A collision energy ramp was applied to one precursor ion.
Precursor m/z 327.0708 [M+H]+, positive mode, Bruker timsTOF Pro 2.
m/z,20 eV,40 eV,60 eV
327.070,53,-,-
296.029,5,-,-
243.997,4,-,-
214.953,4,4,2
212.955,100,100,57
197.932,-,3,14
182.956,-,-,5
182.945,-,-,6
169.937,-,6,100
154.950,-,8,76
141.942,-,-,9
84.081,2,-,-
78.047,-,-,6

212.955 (C8H6BrO2+) rules the low-energy spectrum, and 169.937 (C6H3BrO+) rules the high-energy one.
Question: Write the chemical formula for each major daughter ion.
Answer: 212.955 C8H6BrO2+, 197.932 C7H3BrO2+, 169.937 C6H3BrO+, 154.950 C6H4Br+
Question: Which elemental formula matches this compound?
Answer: C14H19BrN2O2
Question: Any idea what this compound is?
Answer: 1-(4-bromo-2-methoxybenzoyl)-N-methylpiperidin-4-amine
Question: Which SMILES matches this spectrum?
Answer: CNC1CCN(C(=O)c2ccc(Br)cc2OC)CC1
